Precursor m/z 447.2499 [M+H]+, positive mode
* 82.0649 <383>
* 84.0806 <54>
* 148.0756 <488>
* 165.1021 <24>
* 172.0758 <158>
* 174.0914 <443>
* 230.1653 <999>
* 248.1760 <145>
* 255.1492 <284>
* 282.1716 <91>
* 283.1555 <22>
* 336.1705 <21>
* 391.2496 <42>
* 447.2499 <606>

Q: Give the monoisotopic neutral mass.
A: 446.2430
Q: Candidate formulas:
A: C25H30N6O2 (-0.9 ppm), C21H38ClF3O4 (+3.5 ppm), C24H43ClOS2 (-3.9 ppm), C24H35ClN4O2 (-5.0 ppm); 66 CHNOPSFCl formulas within 5 ppm
Q: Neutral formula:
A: C25H30N6O2
Q: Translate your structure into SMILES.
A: Cc1ccc(-n2cc(C(=O)N3CCC(NC(=O)c4cccc(N(C)C)c4)CC3)nn2)cc1C
Q: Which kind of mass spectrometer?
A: Orbitrap ID-X
Q: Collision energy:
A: NCE 20%
